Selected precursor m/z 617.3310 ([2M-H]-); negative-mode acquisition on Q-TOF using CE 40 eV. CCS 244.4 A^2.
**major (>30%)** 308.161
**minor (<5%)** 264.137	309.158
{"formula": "C15H23N3O4", "groups": "amide; alcohol; pyrazole", "smiles": "CC1Cc2c(C(=O)NC3(CO)CCOCC3)n[nH]c2C(C)O1"}
